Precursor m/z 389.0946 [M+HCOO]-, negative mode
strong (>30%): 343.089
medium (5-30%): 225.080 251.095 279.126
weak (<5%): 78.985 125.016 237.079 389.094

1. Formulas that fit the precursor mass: C15H21ClN2O3S (+0.7 ppm), C18H14F2N2O3 (-2.5 ppm), C10H16ClF3N6O2 (-3.3 ppm), C13H14F2N4O5 (+9.2 ppm); 95 CHNOPSFCl formulas within 10 ppm
2. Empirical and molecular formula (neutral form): C15H21ClN2O3S
3. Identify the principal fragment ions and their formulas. 343.089 C15H20ClN2O3S-; 251.095 C13H16ClN2O-; 225.080 C11H14ClN2O-
4. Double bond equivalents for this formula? 6
5. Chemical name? N-[3-(4-chlorophenyl)propyl]-2-(1,1-dioxo-1lambda6-thiomorpholin-4-yl)acetamide
6. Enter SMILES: O=C(CN1CCS(=O)(=O)CC1)NCCCc1ccc(Cl)cc1
7. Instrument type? Bruker timsTOF Pro 2
8. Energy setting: stepped 20/40/60 eV
9. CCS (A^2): 202.8
